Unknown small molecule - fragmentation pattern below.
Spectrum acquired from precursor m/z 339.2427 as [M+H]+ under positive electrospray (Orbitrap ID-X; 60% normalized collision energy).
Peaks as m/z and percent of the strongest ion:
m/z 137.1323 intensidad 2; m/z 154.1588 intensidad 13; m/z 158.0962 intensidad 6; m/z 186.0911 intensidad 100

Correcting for [M+H]+, the parent compound comes out at 339.2427 - 1.0073 = 338.2354 Da.
For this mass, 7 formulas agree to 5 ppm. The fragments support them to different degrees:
C22H30N2O -1.2 ppm, 100%
C14H32ClFN6 -2.0 ppm, 93%
C15H27FN8 +3.4 ppm, 18%
Best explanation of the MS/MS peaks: C22H30N2O (-1.2 ppm, RDBE 9).
Going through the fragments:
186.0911 C12H12NO+, loss of C10H19N
158.0962 C11H12N+, loss of C11H19NO
154.1588 C10H20N+, loss of C12H11NO
Fragment-to-structure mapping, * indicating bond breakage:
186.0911 *Cc1c(C)[nH]c2c(C)cccc2c1=O
154.1588 *N1CC2(C)CC1CC(C)(C)C2
Classification: Quinolines and derivatives
Final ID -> Cc1[nH]c2c(C)cccc2c(=O)c1CN1CC2(C)CC1CC(C)(C)C2 | C22H30N2O
Note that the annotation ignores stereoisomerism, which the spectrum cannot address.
